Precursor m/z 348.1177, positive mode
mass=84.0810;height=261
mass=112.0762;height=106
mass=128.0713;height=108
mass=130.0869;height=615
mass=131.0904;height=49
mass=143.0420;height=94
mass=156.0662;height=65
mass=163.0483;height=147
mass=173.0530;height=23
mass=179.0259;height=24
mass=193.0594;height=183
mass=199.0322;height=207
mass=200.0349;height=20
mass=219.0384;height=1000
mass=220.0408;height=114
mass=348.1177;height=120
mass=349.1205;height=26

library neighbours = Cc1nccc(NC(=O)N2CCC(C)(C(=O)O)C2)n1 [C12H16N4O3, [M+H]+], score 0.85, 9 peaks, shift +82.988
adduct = [M+H]+
candidate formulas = C11H26ClN3O3S2 (0.0 ppm), C14H16F3N3O4 (+3.3 ppm), C13H14FN9S (+7.9 ppm); 78 CHNOPSFCl formulas within 10 ppm
formula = C14H16F3N3O4
diagnostic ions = 84.0810 = tetrahydropyridinium (piperidine type)
smiles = N(C(=O)N1CCCC(C(=O)O)C1)c1cccn(CC(F)(F)F)c1=O
instrument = Bruker timsTOF Pro 2
collision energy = stepped 20/40/60 eV
ccs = 170.4
